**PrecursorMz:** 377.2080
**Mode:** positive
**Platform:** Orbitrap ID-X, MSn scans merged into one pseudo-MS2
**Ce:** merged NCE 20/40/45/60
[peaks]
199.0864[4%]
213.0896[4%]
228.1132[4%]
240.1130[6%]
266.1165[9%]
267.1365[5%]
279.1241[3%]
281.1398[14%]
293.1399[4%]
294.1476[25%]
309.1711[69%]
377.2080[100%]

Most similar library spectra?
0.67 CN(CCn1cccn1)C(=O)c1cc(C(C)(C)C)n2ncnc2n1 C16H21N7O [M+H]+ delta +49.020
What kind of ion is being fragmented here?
[M+H]+
What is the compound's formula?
C21H24N6O
Major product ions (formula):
309.1711 C18H21N4O+; 294.1476 C17H18N4O+; 281.1398 C16H17N4O+; 266.1165 C15H14N4O+; 240.1130 C14H14N3O+
Enter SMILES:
COc1ccccc1-c1c(C)nn2c(NCCCn3ccnc3)cc(C)nc12
